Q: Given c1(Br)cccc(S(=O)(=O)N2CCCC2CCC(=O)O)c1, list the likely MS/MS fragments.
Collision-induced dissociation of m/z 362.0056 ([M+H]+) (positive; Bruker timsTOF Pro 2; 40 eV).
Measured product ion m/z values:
strong (>30%): 154.9493 [C6H4Br+]
medium (5-30%): 81.0703 [C6H9+] 182.9556 218.9115 [C6H4BrO2S+]
weak (<5%): 109.0649 [C7H9O+] 124.0769 [C7H10NO+] 172.9600
CCS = 166.2
